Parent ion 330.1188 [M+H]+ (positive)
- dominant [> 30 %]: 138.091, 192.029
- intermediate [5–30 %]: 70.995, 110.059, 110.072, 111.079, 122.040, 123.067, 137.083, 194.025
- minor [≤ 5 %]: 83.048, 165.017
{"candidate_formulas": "C16H16FN5S (+1.5 ppm), C13H17F2N5OS (-2.0 ppm), C9H21Cl2N7O2 (-5.6 ppm); 54 CHNOPSFCl formulas within 10 ppm", "formula": "C16H16FN5S", "fragments": "192.029 C10H7FNS+, 138.091 C6H10N4+, 137.083 C6H9N4+, 123.067 C5H7N4+, 111.079 C5H9N3+, 110.072 C5H8N3+, 110.059 C4H6N4+, 83.048 C3H5N3+", "groups": "tertiary amine, benzene ring, thiazole, aryl fluoride", "smiles": "Cc1nnc2n1CCN(Cc1csc(-c3ccc(F)cc3)n1)C2", "instrument": "Bruker timsTOF Pro 2", "collision_energy": "40 eV", "ccs": "168.7"}
